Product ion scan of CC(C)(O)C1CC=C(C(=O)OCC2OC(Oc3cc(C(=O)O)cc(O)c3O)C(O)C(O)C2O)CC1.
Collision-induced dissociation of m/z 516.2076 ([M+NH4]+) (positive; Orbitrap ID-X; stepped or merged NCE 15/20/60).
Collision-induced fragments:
311.150(100) [C16H23O6+]  149.096(57) [C10H13O+]  167.107(34) [C10H15O2+]  93.070(31) [C7H9+]  121.101(24) [C9H13+]  293.139(16) [C16H21O5+]  81.033(12) [C5H5O+]  79.054(10) [C6H7+]
